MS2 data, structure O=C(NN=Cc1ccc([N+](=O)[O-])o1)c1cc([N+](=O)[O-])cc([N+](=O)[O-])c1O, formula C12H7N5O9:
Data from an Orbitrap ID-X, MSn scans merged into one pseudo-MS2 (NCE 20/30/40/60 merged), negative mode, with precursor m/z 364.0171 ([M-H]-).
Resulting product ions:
+++, above 30% of base peak at m/z 181.9969 [C6H2N2O5-]	183.0045 [C6H3N2O5-]	226.0101 [C7H4N3O6-]	364.0154 [C12H6N5O9-].
++, 5-30% at m/z 45.9932 [NO2-]	63.0113 [C4HN-]	64.0191 [C4H2N-]	109.0168 [C5H3NO2-]	123.0086 [C6H3O3-]	153.0065	207.9996 [C7H2N3O5-]	209.9916.
